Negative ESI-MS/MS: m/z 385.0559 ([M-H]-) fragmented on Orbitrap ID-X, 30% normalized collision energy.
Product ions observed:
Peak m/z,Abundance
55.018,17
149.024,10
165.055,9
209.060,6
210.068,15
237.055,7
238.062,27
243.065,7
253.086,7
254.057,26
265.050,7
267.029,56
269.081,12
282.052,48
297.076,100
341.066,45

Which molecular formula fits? C19H14O9
Tentative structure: COc1cc(C)c2c(c1C=O)Oc1c(c(C)c(O)c3c1C(O)OC3=O)OC2=O
Annotated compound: Stictic acid
List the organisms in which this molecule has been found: Lobaria pulmonaria, Stereocaulon alpinum, Ramalina siliquosa, Lobaria scrobiculata and others
